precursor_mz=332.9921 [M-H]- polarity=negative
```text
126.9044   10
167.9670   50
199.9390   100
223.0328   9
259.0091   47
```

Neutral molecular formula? C15H11ClN2OS2. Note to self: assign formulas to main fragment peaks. 199.9390 C7H3ClNS2-, 167.9670 C7H3ClNS-. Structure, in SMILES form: O=C(CSc1nc2cc(Cl)ccc2s1)Nc1ccccc1. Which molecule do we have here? 2-[(5-chloro-1,3-benzothiazol-2-yl)sulfanyl]-N-phenylacetamide. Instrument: Orbitrap ID-X. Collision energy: NCE 60%.
